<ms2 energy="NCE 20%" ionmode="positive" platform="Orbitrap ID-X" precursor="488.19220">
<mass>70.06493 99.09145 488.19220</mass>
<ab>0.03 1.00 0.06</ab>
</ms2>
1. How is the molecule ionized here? [M+H]+
2. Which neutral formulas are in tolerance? C20H39Cl2N3O2S2 (-2.4 ppm), C19H31ClN7O4P (-3.0 ppm), C24H24F3N5O3 (+3.7 ppm), C14H34ClF3N7O2PS (-4.9 ppm); 135 CHNOPSFCl formulas within 5 ppm
3. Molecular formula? C24H24F3N5O3
4. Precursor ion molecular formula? C24H25F3N5O3+
5. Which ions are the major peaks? 99.09145 C5H11N2+
6. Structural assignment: Cc1cc(-c2nc(CN3CCNCC3)no2)cc2c1C(=O)N(Cc1ccc(OC(F)(F)F)cc1)C2
